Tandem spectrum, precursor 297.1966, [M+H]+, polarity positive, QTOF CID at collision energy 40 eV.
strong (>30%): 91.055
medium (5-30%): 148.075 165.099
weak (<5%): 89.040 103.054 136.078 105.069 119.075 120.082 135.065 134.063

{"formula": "C19H24N2O", "smiles": "CNC(=O)c1ccc(CNC(c2ccccc2)C(C)C)cc1"}
